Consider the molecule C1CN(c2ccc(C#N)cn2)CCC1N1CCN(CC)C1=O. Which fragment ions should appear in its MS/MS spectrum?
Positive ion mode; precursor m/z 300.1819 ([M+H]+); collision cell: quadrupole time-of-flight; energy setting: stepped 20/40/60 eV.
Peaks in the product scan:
103.029:22 105.045:6 115.087:5 130.041:2 132.056:100 144.056:3 153.103:2 158.072:21 186.103:76 300.182:68
CCS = 171.1
